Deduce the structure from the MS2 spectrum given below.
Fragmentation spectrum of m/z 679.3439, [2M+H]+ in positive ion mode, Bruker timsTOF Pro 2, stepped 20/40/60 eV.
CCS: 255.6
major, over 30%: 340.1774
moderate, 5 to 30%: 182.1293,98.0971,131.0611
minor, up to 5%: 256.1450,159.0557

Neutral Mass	339.1695
Fragments	340.1774 C18H22N5O2+, 182.1293 C9H16N3O+, 98.0971 C6H12N+
Formula	C18H21N5O2
Smiles	Cc1nc(C2CCCCCN2C(=O)Cc2c[nH]c3ncccc23)no1
Name	1-[2-(5-methyl-1,2,4-oxadiazol-3-yl)azepan-1-yl]-2-{1H-pyrrolo[2,3-b]pyridin-3-yl}ethan-1-one
